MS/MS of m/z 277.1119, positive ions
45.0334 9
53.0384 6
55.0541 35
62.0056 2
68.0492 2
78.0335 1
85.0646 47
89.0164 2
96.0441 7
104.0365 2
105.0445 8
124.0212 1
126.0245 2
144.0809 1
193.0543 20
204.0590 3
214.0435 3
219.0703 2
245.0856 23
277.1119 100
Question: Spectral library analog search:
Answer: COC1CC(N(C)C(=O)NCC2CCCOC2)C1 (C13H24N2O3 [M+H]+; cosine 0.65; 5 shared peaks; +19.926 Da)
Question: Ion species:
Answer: [M+H]+
Question: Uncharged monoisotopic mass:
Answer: 276.1045
Question: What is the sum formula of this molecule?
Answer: C13H16N4OS
Question: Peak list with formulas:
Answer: 245.0856 C12H13N4S+, 193.0543 C8H9N4S+, 85.0646 C5H9O+, 55.0541 C4H7+, 45.0334 C2H5O+
Question: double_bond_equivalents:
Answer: 8
Question: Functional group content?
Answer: methoxy, pyridine
Question: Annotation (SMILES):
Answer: n1nc(-c2ccccn2)sc1N(C)C1CC(OC)C1
Question: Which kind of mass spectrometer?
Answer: Orbitrap ID-X
Question: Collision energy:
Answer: stepped or merged NCE 20/30/60
